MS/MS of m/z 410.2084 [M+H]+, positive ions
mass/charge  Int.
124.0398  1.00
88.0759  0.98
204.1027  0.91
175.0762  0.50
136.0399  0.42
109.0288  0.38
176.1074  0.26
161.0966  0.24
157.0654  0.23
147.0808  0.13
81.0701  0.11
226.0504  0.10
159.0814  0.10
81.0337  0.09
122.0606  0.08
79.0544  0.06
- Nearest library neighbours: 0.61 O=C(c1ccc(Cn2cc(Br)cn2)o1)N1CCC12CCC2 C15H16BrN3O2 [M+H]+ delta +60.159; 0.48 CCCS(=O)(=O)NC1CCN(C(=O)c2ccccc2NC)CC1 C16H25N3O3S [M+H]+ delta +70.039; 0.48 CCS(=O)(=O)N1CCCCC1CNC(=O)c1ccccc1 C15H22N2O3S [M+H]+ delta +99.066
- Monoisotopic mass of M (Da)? 409.2002
- Possible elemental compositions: C19H34F2NO2PS (-1.1 ppm), C23H27N3O4 (+2.4 ppm), C21H29F2N3OS (+2.9 ppm), C20H31ClF3NO2 (+3.9 ppm), C18H30ClF6N (+9.8 ppm); 91 CHNOPSFCl formulas within 10 ppm
- Provide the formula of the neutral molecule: C23H27N3O4
- Interpret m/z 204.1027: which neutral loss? C11H14N2O2
- Groups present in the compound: amide, tertiary amine, nitrile, benzene ring, morpholine, furan
- Assigned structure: N#Cc1cccc(OCc2ccoc2C(=O)NCC2(N3CCOCC3)CCCC2)c1
- MS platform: Bruker timsTOF Pro 2
- CE: 40 eV
- CCS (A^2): 192.5
